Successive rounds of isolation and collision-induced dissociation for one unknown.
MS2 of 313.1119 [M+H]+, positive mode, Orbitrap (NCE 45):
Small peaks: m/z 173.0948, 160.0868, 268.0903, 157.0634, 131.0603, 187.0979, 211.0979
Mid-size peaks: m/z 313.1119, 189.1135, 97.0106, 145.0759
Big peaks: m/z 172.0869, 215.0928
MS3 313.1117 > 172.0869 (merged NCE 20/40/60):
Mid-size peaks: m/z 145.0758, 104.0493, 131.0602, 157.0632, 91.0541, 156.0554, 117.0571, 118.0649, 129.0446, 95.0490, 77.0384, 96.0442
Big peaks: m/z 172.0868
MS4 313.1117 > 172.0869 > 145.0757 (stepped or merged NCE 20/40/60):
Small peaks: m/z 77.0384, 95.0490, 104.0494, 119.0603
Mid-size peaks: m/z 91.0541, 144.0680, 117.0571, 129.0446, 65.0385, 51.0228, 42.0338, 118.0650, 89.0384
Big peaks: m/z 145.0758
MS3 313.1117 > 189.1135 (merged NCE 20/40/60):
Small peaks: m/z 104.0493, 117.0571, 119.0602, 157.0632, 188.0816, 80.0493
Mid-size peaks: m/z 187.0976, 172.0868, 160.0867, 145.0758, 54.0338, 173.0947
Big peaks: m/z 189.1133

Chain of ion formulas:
C16H17N4OS+ -(C6H7NOS)-> C10H10N3+ -(CHN)-> C9H9N2+
C16H17N4OS+ -(C6H4OS)-> C10H13N4+
formula: C16H16N4OS
smiles: Cn1cc(-c2cncc(CNC(=O)Cc3ccsc3)c2)cn1
